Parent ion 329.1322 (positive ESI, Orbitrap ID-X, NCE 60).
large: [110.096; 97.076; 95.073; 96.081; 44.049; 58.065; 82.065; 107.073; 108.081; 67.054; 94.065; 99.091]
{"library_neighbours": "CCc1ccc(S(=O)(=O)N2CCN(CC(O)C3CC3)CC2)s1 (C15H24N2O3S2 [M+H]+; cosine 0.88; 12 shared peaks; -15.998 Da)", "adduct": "[M+H]+", "neutral_mass": "328.1257", "candidate_formulas": "C12H19F3N2O5 (+1.0 ppm), C15H21FN2O3S (-2.3 ppm), C16H22FO4P (+2.9 ppm), C23H17FO (-4.3 ppm); 29 CHNOPSFCl formulas within 5 ppm", "formula": "C15H21FN2O3S", "rdbe": "6", "groups": "alcohol; tertiary amine; sulfonamide; benzene ring; piperazine; aryl fluoride", "smiles": "C(O)(CN1CCN(S(=O)(=O)c2cccc(F)c2)CC1)C1CC1"}
